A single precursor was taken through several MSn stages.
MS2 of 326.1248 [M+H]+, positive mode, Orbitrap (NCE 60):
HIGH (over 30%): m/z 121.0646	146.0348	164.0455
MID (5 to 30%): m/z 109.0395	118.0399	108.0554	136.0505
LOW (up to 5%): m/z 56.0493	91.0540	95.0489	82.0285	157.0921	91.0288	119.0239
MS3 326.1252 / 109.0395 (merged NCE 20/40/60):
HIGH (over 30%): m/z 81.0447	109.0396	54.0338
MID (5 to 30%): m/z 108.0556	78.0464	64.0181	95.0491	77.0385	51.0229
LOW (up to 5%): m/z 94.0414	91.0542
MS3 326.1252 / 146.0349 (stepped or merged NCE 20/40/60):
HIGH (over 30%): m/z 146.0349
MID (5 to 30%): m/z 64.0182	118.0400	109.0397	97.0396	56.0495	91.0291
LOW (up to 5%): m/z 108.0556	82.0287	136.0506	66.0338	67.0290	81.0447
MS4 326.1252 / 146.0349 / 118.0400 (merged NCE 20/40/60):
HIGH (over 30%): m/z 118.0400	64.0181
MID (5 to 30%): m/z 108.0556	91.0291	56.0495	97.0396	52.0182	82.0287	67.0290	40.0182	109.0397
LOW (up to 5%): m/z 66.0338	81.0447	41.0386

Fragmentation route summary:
C16H16N5O3+, minus C9H12N2O2 gives C7H4N3O+, minus CO gives C6H4N3+
Formula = C16H15N5O3
Smiles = COc1ccc(CNC(=O)c2ccnc3c(C(N)=O)cnn23)cc1
